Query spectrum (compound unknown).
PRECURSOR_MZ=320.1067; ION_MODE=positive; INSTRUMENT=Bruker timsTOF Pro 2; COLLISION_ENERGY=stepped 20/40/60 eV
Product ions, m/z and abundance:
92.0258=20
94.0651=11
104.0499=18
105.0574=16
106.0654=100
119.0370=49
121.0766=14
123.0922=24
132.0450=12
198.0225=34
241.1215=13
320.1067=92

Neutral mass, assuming [M+H]+: 320.1067 - 1.0073 = 319.0994 Da.
Accurate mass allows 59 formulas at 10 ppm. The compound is C15H17N3O3S (+1.1 ppm, 9 rings plus double bonds).
Key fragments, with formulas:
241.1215 C14H15N3O+, loss of CH3O2S
198.0225 C8H8NO3S+, loss of C7H10N2
132.0450 C8H6NO+, loss of C7H12N2O2S
123.0922 C7H11N2+, loss of C8H7NO3S
121.0766 C7H9N2+, loss of C8H9NO3S
119.0370 C7H5NO+, loss of C8H13N2O2S
106.0654 C7H8N+, loss of C8H10N2O3S
105.0574 C7H7N+, loss of C8H11N2O3S
104.0499 C7H6N+, loss of C8H12N2O3S
Identification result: 2-methanesulfonamido-N-[2-(pyridin-2-yl)ethyl]benzamide (C15H17N3O3S) with SMILES CS(=O)(=O)Nc1ccccc1C(=O)NCCc1ccccn1.
